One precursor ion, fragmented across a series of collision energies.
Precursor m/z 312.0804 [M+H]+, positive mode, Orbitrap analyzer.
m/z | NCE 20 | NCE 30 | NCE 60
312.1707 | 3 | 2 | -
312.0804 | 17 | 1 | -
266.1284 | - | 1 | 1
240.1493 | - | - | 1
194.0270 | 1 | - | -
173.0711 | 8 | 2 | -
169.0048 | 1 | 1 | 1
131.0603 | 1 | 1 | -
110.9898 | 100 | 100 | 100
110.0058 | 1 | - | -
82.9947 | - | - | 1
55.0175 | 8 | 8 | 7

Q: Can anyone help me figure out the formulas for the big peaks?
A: 110.9898 C5H3OS+
Q: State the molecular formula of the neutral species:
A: C16H13N3O2S
Q: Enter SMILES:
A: c1csc(C(=O)N2CC(c3nc(-c4ccccc4)no3)C2)c1
